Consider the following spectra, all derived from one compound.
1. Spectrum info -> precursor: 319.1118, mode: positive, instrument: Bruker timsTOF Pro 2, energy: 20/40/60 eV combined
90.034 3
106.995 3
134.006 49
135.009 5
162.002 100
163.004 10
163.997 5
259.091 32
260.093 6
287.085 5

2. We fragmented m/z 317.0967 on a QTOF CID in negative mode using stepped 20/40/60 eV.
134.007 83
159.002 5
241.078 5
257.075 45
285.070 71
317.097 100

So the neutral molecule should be 318.1045 from 319.1118 as [M+H]+; 318.1040 from 317.0967 as [M-H]-.
Candidate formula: C16H18N2O3S. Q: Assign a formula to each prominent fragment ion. from the [M-H]- precursor, 285.070 C15H13N2O2S-; 257.075 C14H13N2OS-; 241.078 C14H13N2S-; 159.002 C8H3N2S-; 134.007 C7H4NS-. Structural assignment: C(=O)(NC1(C(=O)OC)CCCCC1)c1ccc2ncsc2c1.
